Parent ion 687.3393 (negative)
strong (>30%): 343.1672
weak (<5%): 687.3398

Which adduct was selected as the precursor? [2M-H]-
Monoisotopic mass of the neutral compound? 344.1736
Deduce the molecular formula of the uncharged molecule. C19H24N2O4
Main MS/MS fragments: 343.1672 C19H23N2O4-
Instrument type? Bruker timsTOF Pro 2
Collision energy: 20 eV
Collision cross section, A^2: 253.8
